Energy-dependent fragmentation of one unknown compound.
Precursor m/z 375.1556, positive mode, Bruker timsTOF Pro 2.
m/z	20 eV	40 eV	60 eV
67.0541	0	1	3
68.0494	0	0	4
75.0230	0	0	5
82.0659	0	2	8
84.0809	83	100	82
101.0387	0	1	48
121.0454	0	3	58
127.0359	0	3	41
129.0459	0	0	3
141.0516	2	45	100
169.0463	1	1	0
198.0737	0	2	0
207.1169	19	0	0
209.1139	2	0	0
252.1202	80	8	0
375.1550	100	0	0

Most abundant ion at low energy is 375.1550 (C17H25F2N2O3S+); at high energy it is 141.0516 (C8H7F2+).
Precursor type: [M+H]+. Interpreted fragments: 252.1202 C14H16F2NO+, 141.0516 C8H7F2+, 127.0359 C7H5F2+, 101.0387 C8H5+, 84.0809 C5H10N+. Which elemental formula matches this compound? C17H24F2N2O3S. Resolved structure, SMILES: CCS(=O)(=O)N(C)C1CCN(C(=O)CCc2c(F)cccc2F)CC1. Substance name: N-{1-[3-(2,6-difluorophenyl)propanoyl]piperidin-4-yl}-N-methylethane-1-sulfonamide.
